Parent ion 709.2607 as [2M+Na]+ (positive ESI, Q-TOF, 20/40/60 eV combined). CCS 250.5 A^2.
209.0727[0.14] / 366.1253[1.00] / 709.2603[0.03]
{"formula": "C18H21N3O2S", "fragments": "209.0727 C8H14N2NaOS+", "smiles": "Cc1ccc2cc(C(=O)N3CSCC3C(=O)N3CCCC3)[nH]c2c1"}
